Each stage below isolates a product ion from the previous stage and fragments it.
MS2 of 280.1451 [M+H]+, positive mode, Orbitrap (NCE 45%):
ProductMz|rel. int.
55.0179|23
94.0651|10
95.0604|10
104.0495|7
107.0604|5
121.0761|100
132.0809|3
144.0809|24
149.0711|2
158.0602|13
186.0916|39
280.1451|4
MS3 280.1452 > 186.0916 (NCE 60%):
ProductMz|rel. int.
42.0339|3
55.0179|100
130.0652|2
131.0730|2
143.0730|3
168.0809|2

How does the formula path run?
C17H18N3O+ -(C5H6N2)-> C12H12NO+
1. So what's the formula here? C17H17N3O
2. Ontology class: Organoheterocyclic compounds > Indoles and derivatives > N-alkylindoles
3. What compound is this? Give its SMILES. C1c2[nH]cnc2CCC1C(=O)c1cn(C)c2ccccc12
4. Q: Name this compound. Ramosetron
